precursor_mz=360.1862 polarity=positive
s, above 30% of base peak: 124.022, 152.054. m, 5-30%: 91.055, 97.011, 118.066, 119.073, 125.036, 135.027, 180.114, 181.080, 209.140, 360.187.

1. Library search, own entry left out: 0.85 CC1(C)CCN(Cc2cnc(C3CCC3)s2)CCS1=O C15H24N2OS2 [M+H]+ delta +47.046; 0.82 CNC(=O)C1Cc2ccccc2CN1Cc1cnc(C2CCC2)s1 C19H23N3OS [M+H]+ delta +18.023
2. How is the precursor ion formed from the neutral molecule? [M+H]+
3. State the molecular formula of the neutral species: C18H25N5OS
4. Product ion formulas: 152.054 C8H10NS+, 135.027 C8H7S+, 124.022 C6H6NS+
5. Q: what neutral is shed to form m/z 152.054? C10H16N4O
6. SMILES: CN1C(=O)CC(CNCc2cnc(C3CCC3)s2)C1c1cnn(C)c1
7. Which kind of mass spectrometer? Bruker timsTOF Pro 2
8. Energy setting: stepped 20/40/60 eV
9. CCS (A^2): 185.3
